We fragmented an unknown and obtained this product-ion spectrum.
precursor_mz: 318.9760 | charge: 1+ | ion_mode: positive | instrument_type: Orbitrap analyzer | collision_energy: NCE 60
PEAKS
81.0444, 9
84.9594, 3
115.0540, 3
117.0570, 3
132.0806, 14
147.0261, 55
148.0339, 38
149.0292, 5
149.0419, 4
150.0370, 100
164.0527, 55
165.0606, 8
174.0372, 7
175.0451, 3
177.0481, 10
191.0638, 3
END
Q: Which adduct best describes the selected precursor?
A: [M+H]+
Q: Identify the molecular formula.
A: C10H11IN2S
Q: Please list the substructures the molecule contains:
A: thiophene
Q: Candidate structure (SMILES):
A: Cc1sc(C)c(I)c1C1C=CNC=N1
